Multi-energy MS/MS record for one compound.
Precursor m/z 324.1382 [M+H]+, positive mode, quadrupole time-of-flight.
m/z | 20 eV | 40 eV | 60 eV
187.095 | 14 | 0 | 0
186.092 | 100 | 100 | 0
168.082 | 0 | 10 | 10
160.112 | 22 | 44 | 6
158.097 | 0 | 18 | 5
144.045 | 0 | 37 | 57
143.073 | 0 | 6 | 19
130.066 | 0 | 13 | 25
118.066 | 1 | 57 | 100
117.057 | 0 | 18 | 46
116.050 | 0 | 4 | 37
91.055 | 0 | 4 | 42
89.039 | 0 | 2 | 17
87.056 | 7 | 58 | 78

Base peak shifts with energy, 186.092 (C12H12NO+) first, then 118.066 (C8H8N+) at the top of the ramp.
1. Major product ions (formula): 186.092 C12H12NO+; 168.082 C12H10N+; 160.112 C11H14N+; 158.097 C11H12N+; 144.045 C9H6NO+; 143.073 C10H9N+; 130.066 C9H8N+; 118.066 C8H8N+
2. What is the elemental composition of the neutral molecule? C15H21N3O3S
3. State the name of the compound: N-(2-methanesulfonamidoethyl)-1-propyl-1H-indole-2-carboxamide
4. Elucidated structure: CCCn1c(C(=O)NCCNS(C)(=O)=O)cc2ccccc21
